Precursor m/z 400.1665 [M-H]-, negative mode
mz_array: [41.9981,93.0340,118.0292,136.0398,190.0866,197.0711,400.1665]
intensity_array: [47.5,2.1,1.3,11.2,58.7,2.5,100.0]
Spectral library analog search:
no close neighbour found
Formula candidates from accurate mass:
C24H23N3O3 (-0.4 ppm), C21H27ClF3NO (+1.1 ppm), C19H26F3N3OS (-2.7 ppm); 53 CHNOPSFCl formulas within 5 ppm
Write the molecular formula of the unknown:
C24H23N3O3
Which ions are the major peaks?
190.0866 C11H12NO2-, 136.0398 C7H6NO2-, 41.9981 CNO-
Functional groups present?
amide, benzene ring, pyridine
Inferred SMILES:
O=C(Nc1ccc(CNC(=O)c2ccccc2OCC2CC2)cc1)c1ccncc1
Which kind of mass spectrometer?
Orbitrap ID-X
Which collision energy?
NCE 20/30/45/60 merged
